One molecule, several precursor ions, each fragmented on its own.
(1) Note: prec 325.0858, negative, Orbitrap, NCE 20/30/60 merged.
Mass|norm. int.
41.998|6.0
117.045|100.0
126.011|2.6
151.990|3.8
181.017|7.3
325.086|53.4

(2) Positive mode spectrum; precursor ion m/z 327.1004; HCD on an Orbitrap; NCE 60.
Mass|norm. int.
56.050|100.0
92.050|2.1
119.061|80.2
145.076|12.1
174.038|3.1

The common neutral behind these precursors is 326.0931 from 325.0858 as [M-H]-; 326.0931 from 327.1004 as [M+H]+.
{"formula": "C17H15ClN4O", "fragments": "from the [M-H]- precursor, 181.017 C8H6ClN2O-; 117.045 C7H5N2-; 41.998 CNO-", "smiles": "O=C(Nc1cccc(Cl)c1)N1CC(n2cnc3ccccc32)C1"}
